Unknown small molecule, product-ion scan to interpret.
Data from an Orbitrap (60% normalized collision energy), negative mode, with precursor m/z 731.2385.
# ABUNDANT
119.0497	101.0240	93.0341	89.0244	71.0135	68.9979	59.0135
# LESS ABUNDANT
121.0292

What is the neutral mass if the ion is [M+HCOO]-? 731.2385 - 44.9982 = 686.2403 Da.
There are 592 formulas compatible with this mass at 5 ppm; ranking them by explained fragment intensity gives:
C26H41F6N2O10P 0.0 ppm, 100%
C28H42N6O10S2 -0.1 ppm, 100%
C39H34F4N2O5 -0.1 ppm, 100%
C37H31FN8O5 +0.2 ppm, 100%
C31H42O17 -2.8 ppm, 100%
Result: C31H42O17 (-2.8 ppm, RDBE 11). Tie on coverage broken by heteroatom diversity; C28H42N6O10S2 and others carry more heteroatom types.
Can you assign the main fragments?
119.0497 C8H7O-, loss of C24H36O18
101.0240 C4H5O3-, loss of C28H38O16
71.0135 C3H3O2-, loss of C29H40O17
68.9979 C3HO2-, loss of C29H42O17
59.0135 C2H3O2-, loss of C30H40O17; acetate or sugar cross-ring ion
Annotated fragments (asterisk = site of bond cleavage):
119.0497 *CCc1ccc(O)cc1
101.0240 *OC=C(*)C(=O)OC
71.0135 *COC(=O)C*
59.0135 *C(=O)OC
The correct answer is Nuezhenide, C31H42O17, SMILES CC=C1C(OC2OC(CO)C(O)C(O)C2O)OC=C(C(=O)OC)C1CC(=O)OCC1OC(OCCc2ccc(O)cc2)C(O)C(O)C1O.
